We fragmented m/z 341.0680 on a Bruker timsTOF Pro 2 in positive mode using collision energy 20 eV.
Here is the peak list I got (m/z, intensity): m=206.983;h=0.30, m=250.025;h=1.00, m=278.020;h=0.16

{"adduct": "[M+H]+", "formula": "C13H13ClF4N2O2", "smiles": "CC(NC(=O)c1cc(Cl)cc(C(F)(F)F)c1)C(=O)NCCF"}
